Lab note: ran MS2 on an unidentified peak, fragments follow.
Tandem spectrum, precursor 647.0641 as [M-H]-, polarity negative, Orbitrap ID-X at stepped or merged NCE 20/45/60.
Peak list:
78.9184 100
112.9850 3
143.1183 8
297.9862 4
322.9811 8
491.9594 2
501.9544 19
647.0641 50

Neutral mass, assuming [M-H]-: 647.0641 + 1.0073 = 648.0714 Da.
Allowing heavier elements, C31H30Br2N4O2 fits at -3.4 ppm (RDBE 18).
Fragment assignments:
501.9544 C24H14Br2N3-, loss of C7H15NO2
322.9811 C16H8BrN2O-, loss of C15H21BrN2O
297.9862 C15H9BrNO-, loss of C16H20BrN3O
143.1183 C7H15N2O-, loss of C24H14Br2N2O
78.9184 Br-, loss of C31H29BrN4O2; bromide
Product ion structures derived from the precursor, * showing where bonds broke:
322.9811 *N=C(*)c1c(-c2ccccc2)c2cc(Br)ccc2[nH]c1=O
297.9862 *c1c(-c2ccccc2)c2cc(Br)ccc2[nH]c1=O
143.1183 *N(*)C(=O)CCN(CC)CC
Taken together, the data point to CCN(CC)CCC(=O)N1N=C(c2c(-c3ccccc3)c3cc(Br)ccc3[nH]c2=O)CC1c1ccc(Br)cc1 (C31H30Br2N4O2).
